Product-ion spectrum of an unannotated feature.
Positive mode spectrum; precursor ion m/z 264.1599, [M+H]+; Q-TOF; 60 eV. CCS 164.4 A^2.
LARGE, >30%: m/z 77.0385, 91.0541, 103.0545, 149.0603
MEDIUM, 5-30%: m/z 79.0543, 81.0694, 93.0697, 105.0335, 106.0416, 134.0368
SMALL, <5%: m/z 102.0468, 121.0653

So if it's [M+H]+, the molecule itself is 264.1599 - 1.0073 = 263.1526 Da.
8 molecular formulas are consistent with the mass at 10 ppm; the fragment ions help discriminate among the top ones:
C15H21NO3 +1.8 ppm, 77%
C13H18FN5 -7.6 ppm, 67%
C8H18FN7O2 +7.7 ppm, 51%
C15H21NO3 accounts for m/z 149.0603 as C9H9O2+, something the runner-up C13H18FN5 cannot do.
The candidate C15H21NO3 wins on explained fragment intensity; error +1.8 ppm, RDBE 6.
Annotated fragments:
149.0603 C9H9O2+, loss of C6H13NO
134.0368 C8H6O2+, loss of C7H16NO
106.0416 C7H6O+, loss of C8H16NO2
105.0335 C7H5O+, loss of C8H17NO2; benzoyl
103.0545 C8H7+, loss of C7H15NO3
91.0541 C7H7+, loss of C8H15NO3; benzyl/tropylium
81.0694 C6H9+, loss of C9H13NO3
79.0543 C6H7+, loss of C9H15NO3
77.0385 C6H5+, loss of C9H17NO3; phenyl
Rough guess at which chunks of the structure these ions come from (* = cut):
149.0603 *C(=O)c1ccc(CC)cc1O
134.0368 *Cc1ccc(C(*)=O)c(O)c1
106.0416 *Cc1ccc(*)c(O)c1
105.0335 *Cc1ccc(*)c(O)c1
Output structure CC1(C)C(O)CC1NC(=O)c1ccc(CC)cc1O, formula C15H21NO3.
